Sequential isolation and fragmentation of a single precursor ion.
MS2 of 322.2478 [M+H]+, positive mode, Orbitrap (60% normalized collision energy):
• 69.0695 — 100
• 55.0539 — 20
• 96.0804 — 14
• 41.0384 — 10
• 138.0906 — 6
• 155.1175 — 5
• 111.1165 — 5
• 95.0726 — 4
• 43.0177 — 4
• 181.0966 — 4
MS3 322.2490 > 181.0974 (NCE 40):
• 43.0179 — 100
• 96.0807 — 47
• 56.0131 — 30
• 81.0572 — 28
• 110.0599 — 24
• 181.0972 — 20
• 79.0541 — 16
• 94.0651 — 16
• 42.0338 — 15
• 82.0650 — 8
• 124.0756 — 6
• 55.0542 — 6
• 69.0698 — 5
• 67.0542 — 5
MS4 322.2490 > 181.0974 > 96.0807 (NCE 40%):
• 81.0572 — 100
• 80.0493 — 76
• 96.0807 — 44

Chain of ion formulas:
C18H32N3O2+ -(C9H19N)-> C9H13N2O2+ -(C3H3NO2)-> C6H10N+
{"formula": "C18H31N3O2", "smiles": "C1CC(C)(C)CCC1N(C)C(=O)NCC(C)c1c(C)noc1C"}
